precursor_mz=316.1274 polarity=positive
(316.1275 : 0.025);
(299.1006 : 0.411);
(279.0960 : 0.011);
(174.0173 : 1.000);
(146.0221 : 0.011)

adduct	[M+H]+
formula	C14H16F3N3O2
smiles	NC(=O)C1CCCC(NC(=O)c2cccnc2C(F)(F)F)C1
instrument	Bruker timsTOF Pro 2
collision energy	20 eV
ccs	164.4
